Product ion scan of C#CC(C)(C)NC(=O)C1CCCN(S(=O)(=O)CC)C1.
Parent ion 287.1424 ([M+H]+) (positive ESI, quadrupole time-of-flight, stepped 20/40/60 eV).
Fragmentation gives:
84.0820|36
112.1130|4
122.0279|13
176.0750|100
203.0854|5
204.0694|66
221.0962|23
287.1435|9
Collision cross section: 159.1
